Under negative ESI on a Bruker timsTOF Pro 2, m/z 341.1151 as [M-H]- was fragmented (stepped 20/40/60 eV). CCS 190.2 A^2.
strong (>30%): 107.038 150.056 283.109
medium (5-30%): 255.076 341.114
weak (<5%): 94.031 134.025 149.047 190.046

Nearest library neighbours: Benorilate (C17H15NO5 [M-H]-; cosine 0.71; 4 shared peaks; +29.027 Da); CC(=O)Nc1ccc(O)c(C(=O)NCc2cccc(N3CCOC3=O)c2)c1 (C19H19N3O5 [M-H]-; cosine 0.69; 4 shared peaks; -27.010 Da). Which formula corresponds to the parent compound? C18H18N2O5. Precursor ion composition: C18H17N2O5-. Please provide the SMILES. CC(=O)Nc1ccc(OCC(=O)Nc2ccc3c(c2)OCCO3)cc1.
